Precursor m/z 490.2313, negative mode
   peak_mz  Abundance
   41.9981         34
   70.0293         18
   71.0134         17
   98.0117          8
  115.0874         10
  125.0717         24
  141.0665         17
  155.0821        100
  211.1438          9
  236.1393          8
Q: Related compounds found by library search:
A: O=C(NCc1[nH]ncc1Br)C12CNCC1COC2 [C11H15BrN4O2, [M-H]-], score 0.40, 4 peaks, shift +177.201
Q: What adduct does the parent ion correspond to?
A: [M+HCOO]-
Q: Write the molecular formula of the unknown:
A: C22H31N5O5
Q: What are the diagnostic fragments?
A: 41.9981 = cyanate
Q: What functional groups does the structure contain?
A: amide, ketone, carbamate, benzene ring
Q: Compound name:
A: Z-Lvg-chn2
Q: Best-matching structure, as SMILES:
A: CC(C)CC(NC(=O)OCc1ccccc1)C(=O)NC(C(=O)NCC(=O)C=[N+]=[N-])C(C)C
Q: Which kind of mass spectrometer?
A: Orbitrap ID-X
Q: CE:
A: NCE 60
